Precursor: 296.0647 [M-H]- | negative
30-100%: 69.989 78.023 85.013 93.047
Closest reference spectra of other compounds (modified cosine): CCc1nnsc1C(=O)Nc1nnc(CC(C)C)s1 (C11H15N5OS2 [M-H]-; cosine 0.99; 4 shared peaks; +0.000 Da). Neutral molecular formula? C11H15N5OS2. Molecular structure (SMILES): CCc1nnsc1C(=O)Nc1nnc(C(C)(C)C)s1. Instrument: Bruker timsTOF Pro 2. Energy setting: 60 eV. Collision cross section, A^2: 172.2.
